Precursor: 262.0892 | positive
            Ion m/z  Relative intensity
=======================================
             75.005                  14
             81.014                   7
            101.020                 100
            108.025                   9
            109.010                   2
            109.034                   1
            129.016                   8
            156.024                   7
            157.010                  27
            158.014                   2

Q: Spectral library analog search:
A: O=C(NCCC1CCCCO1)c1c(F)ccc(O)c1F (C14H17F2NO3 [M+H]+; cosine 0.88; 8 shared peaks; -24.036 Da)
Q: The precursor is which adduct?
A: [M+H]+
Q: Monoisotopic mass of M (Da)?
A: 261.0813
Q: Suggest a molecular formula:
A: C11H13F2NO4
Q: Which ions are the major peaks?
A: 157.010 C7H3F2O2+; 129.016 C6H3F2O+; 101.020 C5H3F2+
Q: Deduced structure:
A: COCC(CO)NC(=O)c1ccc(O)c(F)c1F
Q: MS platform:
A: Bruker timsTOF Pro 2
Q: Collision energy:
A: 60 eV
Q: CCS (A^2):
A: 151.8
